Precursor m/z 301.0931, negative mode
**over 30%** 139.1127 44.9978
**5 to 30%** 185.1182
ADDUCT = [M-H]-
CANDIDATE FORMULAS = C9H14F4N4O3 (+0.6 ppm), C13H18O8 (+0.7 ppm), C15H15FN4S (+0.8 ppm), C8H23N4O2PS2 (+1.2 ppm), C11H20F2O5S (+1.4 ppm); 21 CHNOPSFCl formulas within 5 ppm
FORMULA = C13H18O8
FRAGMENTS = 185.1182 C10H17O3-; 139.1127 C9H15O-; 44.9978 CHO2-
CLASS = Organic acids and derivatives > Carboxylic acids and derivatives > Tetracarboxylic acids and derivatives
GROUPS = carboxylic acid; ester
SMILES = C=C(C(=O)O)C(CCCCCCOC(=O)C(=O)O)C(=O)O
INSTRUMENT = Orbitrap ID-X
COLLISION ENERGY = NCE 60
